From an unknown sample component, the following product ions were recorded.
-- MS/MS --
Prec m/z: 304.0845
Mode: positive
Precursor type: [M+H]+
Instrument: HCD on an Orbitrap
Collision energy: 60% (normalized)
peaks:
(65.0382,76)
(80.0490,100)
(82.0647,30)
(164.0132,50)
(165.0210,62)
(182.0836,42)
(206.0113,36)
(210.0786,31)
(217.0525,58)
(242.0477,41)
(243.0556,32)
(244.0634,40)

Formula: C15H14ClN3O2
Smiles: COC(CNc1ncnc2ccc(Cl)cc12)c1ccco1
